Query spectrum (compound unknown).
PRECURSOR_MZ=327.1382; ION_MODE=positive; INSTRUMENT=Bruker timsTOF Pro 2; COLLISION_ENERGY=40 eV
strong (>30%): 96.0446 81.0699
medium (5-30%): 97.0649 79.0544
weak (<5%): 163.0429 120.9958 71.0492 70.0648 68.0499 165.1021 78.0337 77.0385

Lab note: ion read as [M+H]+, so M = 327.1382 - 1.0073 = 326.1309 Da.
Elemental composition C15H22N2O4S (+2.7 ppm, RDBE 6), picked from 54 formulas within 10 ppm.
My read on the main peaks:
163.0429 C6H11O3S+, loss of C9H12N2O
120.9958 C3H5O3S+, loss of C12H18N2O
97.0649 C6H9O+, loss of C9H14N2O3S
96.0446 C5H6NO+, loss of C10H17NO3S
81.0699 C6H9+, loss of C9H14N2O4S
79.0544 C6H7+, loss of C9H16N2O4S
71.0492 C4H7O+, loss of C11H16N2O3S
Solution: 3-({1-[2-(oxolan-2-yl)ethanesulfonyl]pyrrolidin-3-yl}oxy)pyridine (C15H22N2O4S), SMILES O=S(=O)(CCC1CCCO1)N1CCC(Oc2cccnc2)C1.
